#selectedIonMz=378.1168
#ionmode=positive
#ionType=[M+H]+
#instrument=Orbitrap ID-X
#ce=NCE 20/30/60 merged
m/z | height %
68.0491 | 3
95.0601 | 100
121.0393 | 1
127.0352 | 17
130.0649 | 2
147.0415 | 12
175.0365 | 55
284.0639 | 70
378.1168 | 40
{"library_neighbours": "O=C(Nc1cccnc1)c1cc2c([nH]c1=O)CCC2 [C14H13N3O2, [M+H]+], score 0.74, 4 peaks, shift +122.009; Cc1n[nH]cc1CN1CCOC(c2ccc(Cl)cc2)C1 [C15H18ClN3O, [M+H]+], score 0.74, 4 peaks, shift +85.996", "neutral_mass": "377.1100", "formula": "C17H14F3N5O2", "fragments": "284.0639 C12H9F3N3O2+; 175.0365 C8H6F3O+; 147.0415 C7H6F3+; 127.0352 C7H5F2+; 95.0601 C5H7N2+"}
